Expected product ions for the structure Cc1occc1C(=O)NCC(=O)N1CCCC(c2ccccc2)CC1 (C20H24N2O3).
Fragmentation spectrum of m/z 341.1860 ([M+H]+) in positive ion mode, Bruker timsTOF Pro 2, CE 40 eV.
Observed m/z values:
strong (>30%): 109.029 176.144
medium (5-30%): 91.055 117.070
weak (<5%): 98.097 105.070 131.086 138.056
